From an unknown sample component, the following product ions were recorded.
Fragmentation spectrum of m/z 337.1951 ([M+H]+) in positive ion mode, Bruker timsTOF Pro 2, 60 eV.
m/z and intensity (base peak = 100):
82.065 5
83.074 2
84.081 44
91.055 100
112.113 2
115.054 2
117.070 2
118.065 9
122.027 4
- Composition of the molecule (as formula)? C18H28N2O2S
- Give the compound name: 1-(ethanesulfonyl)-N-(3-phenylcyclopentyl)piperidin-4-amine
- Structure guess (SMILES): CCS(=O)(=O)N1CCC(NC2CCC(c3ccccc3)C2)CC1
